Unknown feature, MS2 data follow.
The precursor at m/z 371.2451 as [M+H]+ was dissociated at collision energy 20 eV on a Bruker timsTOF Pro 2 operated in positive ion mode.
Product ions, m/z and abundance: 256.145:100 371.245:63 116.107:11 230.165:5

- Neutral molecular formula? C21H30N4O2
- Give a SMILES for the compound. Cc1ccccc1-n1nc(C(C)(C)C)cc1NC(=O)NCC1CCC(O)C1
- Substance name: 3-[3-tert-butyl-1-(2-methylphenyl)-1H-pyrazol-5-yl]-1-[(3-hydroxycyclopentyl)methyl]urea
